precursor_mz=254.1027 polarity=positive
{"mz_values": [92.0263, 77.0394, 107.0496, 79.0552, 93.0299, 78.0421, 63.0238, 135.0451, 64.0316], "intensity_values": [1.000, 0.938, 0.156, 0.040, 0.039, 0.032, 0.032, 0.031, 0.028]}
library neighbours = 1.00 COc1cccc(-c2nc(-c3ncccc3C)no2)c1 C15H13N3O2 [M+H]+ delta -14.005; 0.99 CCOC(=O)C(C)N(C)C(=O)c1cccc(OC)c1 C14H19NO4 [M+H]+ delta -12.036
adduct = [M+H]+
formula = C12H15NO5
smiles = COc1cccc(C(=O)NCC(C)(O)C(=O)O)c1
instrument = Bruker timsTOF Pro 2
collision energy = 60 eV
ccs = 157.0
